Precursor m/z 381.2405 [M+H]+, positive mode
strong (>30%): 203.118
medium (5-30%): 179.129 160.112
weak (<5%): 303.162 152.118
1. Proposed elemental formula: C21H28N6O
2. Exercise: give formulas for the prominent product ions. 203.118 C12H15N2O+, 179.129 C9H15N4+, 160.112 C11H14N+
3. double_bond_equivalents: 11
4. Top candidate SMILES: Cc1nccc(N2CCN(C(=O)NC3CCCN(c4ccccc4)C3)CC2)n1
5. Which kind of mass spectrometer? Orbitrap ID-X
6. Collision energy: NCE 30
